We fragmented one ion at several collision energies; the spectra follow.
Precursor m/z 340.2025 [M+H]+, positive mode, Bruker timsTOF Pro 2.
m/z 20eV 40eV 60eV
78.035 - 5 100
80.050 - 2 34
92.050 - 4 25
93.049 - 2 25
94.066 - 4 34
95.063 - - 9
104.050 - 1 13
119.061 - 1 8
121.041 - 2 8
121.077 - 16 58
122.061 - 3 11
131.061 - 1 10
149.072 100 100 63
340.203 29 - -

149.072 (C8H9N2O+) is most intense at low collision energy but is overtaken by 78.035 (C5H4N+) at high collision energy.
Question: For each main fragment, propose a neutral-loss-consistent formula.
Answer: 149.072 C8H9N2O+, 122.061 C7H8NO+, 121.077 C7H9N2+, 104.050 C7H6N+, 94.066 C6H8N+, 92.050 C6H6N+, 80.050 C5H6N+, 78.035 C5H4N+
Question: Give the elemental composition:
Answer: C20H25N3O2
Question: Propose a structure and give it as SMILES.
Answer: CN(C)c1ncccc1C(=O)N1CCC(OCc2ccccc2)CC1
